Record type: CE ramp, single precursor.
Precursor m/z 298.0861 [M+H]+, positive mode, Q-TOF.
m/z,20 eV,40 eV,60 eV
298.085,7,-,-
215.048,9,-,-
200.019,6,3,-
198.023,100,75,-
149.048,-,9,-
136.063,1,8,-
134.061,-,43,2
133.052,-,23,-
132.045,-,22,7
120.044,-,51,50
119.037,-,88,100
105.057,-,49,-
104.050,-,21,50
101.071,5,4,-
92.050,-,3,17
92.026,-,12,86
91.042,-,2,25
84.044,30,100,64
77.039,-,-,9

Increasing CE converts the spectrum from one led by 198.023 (C8H8NO3S+) to one led by 119.037 (C7H5NO+).
fragments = 198.023 C8H8NO3S+; 134.061 C8H8NO+; 133.052 C8H7NO+; 132.045 C8H6NO+; 120.044 C7H6NO+; 119.037 C7H5NO+; 105.057 C7H7N+; 104.050 C7H6N+
formula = C12H15N3O4S
smiles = CS(=O)(=O)Nc1ccccc1C(=O)NC1CNC(=O)C1
